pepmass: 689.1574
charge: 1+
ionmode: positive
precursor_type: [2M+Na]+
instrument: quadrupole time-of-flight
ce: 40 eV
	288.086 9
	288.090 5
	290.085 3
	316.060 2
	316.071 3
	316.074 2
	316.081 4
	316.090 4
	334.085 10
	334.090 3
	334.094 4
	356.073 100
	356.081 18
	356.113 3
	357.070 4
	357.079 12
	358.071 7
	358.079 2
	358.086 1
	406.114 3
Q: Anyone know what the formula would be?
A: C14H17F2NO4S
Q: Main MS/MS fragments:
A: 288.086 C13H16F2NO2S+
Q: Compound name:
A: 1-[2-(2,6-difluorophenyl)ethanesulfonyl]piperidine-3-carboxylic acid
Q: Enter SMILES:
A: c1(F)cccc(F)c1CCS(=O)(=O)N1CCCC(C(=O)O)C1
